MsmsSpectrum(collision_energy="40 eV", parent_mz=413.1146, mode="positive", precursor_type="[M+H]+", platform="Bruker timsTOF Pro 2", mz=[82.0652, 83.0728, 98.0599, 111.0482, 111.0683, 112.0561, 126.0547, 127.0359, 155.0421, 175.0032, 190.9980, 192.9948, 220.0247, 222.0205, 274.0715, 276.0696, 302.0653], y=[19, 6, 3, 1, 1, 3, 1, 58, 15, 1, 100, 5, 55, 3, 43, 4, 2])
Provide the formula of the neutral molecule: C19H19F3N2O3S. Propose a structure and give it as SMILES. O=C(Nc1ccc(F)cc1)C1CCN(S(=O)(=O)c2ccc(C(F)F)cc2)CC1. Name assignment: 1-[4-(difluoromethyl)benzenesulfonyl]-N-(4-fluorophenyl)piperidine-4-carboxamide.
